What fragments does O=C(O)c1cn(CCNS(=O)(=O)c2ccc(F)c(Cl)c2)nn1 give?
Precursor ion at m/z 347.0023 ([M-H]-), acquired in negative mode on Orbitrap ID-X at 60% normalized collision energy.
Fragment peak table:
40.0190 | 6 / 63.9622 | 15 / 64.9700 | 60 / 68.0252 | 100
77.9653 | 3 / 79.9810 | 3 / 81.0457 | 3 / 83.0613 | 10
91.9811 | 9 / 108.0255 | 3 / 112.0153 | 8 / 128.9913 | 10
142.9944 | 7 / 144.0021 | 4 / 192.9534 | 3 / 207.9644 | 9
